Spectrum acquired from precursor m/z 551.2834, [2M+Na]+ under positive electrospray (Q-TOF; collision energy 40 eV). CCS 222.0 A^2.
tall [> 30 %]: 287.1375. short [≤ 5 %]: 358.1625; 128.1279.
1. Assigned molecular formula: C14H20N2O3
2. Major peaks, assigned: 287.1375 C14H20N2NaO3+
3. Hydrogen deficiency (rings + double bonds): 6
4. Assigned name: 3-methyl-5-[1-(oxane-3-carbonyl)pyrrolidin-2-yl]-1,2-oxazole
5. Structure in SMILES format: Cc1cc(C2CCCN2C(=O)C2CCCOC2)on1
